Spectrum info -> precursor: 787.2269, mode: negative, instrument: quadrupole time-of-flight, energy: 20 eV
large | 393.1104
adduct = [2M-H]-
formula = C16H21F3N2O4S
rdbe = 6
